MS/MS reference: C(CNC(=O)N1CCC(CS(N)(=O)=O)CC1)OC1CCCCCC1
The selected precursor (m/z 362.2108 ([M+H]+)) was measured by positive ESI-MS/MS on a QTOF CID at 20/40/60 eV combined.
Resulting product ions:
79.055 = 8 = C6H7+; 81.071 = 15 = C6H9+; 82.066 = 18 = C5H8N+; 95.050 = 6 = C6H7O+; 96.081 = 2 = C6H10N+; 98.097 = 7 = C6H12N+; 99.056 = 4 = C4H7N2O+; 106.066 = 4 = C7H8N+; 124.076 = 15 = C7H10NO+; 153.103 = 5 = C8H13N2O+; 162.059 = 5 = C6H12NO2S+; 167.119 = 2 = C9H15N2O+; 179.085 = 17 = C6H15N2O2S+; 188.038 = 6 = C7H10NO3S+; 205.064 = 36 = C7H13N2O3S+; 248.107 = 45 = C9H18N3O3S+; 249.096 = 15; 266.117 = 100 = C9H20N3O4S+; 362.211 = 20 = C16H32N3O4S+
